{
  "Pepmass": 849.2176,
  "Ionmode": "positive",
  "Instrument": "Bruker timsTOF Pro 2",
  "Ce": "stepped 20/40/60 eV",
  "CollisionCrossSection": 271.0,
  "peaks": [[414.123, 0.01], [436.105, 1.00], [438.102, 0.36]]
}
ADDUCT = [2M+Na]+
FORMULA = C21H20ClN3O4
RDBE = 13
